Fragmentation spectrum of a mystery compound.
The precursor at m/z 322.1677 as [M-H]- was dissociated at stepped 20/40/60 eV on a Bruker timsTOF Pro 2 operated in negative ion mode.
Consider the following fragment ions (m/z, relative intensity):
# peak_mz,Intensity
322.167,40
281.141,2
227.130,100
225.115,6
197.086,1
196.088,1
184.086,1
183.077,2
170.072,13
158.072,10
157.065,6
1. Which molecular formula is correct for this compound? C18H21N5O
2. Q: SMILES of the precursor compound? Cc1nocc1CN1CCCC(c2n[nH]c(-c3ccccc3)n2)C1
